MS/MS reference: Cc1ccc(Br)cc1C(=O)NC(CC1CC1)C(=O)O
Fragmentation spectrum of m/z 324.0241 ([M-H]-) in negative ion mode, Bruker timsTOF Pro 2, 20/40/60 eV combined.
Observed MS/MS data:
78.918	100	Br-
324.024	78	C14H15BrNO3-
280.034	24	C13H15BrNO-
200.109	11	C13H14NO-
168.966	3	C7H6Br-
CCS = 237.4
